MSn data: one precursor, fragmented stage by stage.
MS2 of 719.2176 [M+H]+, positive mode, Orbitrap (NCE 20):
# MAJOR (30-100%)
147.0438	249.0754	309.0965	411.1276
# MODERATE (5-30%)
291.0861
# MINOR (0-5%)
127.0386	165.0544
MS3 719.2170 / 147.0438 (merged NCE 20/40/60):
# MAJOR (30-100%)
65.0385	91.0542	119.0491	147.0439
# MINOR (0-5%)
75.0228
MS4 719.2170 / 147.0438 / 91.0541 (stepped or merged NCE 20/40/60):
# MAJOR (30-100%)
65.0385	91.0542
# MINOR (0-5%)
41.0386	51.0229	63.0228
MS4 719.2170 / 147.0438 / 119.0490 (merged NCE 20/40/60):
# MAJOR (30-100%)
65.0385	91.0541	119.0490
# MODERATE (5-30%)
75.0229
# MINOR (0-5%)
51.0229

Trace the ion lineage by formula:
C34H39O17+, minus C25H32O15 gives C9H7O2+, minus C2O2 gives C7H7+
C34H39O17+, minus C25H32O15 gives C9H7O2+, minus CO gives C8H7O+
1. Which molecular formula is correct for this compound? C34H38O17
2. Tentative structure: COc1cc(-c2c(C)cc(OC3OC(CO)C(O)C(O)C3O)cc2OC2OC(CO)C(O)C(O)C2OC(=O)C=Cc2ccc(O)cc2)oc(=O)c1
3. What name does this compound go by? Aloenin B
4. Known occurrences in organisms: Aloe vera, Aloe ferox, Aloe castellorum, Aloe africana
